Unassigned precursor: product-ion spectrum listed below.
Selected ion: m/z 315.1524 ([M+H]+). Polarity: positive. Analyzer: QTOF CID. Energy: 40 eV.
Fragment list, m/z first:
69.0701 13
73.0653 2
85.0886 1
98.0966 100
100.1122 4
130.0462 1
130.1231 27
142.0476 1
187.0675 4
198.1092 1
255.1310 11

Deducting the [M+H]+ adduct from the precursor gives 315.1524 - 1.0073 = 314.1451 Da.
Formula: C15H20F2N2O3, +2.9 ppm, RDBE 6 (one of 40 candidates at 10 ppm).
The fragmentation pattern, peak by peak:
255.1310 C13H17F2N2O+, loss of C2H4O2
187.0675 C8H9F2N2O+, loss of C7H12O2
130.1231 C7H16NO+, loss of C8H5F2NO2
98.0966 C6H12N+, loss of C9H9F2NO3
69.0701 C5H9+, loss of C10H12F2N2O3
Correct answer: COC(=O)C(NCC(=O)Nc1cc(F)ccc1F)C(C)(C)C with formula C15H20F2N2O3
